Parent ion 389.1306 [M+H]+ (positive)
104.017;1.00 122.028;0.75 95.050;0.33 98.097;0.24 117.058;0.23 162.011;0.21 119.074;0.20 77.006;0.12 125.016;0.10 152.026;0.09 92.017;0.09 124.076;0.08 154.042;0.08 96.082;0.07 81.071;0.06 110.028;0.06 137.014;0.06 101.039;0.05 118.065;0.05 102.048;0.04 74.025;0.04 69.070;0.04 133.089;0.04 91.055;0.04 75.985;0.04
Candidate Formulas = C16H23ClFN4O2P (+0.5 ppm), C17H25ClN2O4S (+2.5 ppm), C17H25ClF4OS (-4.5 ppm), C13H23F2N2O7P (+5.7 ppm), C20H18F6O (-7.4 ppm); 147 CHNOPSFCl formulas within 10 ppm
Formula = C17H25ClN2O4S
Fragments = 122.028 C3H8NO2S+, 104.017 C3H6NOS+, 95.050 C6H7O+
Diagnostic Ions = 125.016 = chlorobenzyl
Smiles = COC(CNC(=O)N1CCC(C)(C)S(=O)(=O)CC1)c1ccc(Cl)cc1
Name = N-[2-(4-chlorophenyl)-2-methoxyethyl]-7,7-dimethyl-1,1-dioxo-1lambda6,4-thiazepane-4-carboxamide
Instrument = Bruker timsTOF Pro 2
Collision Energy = 60 eV
Ccs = 189.1
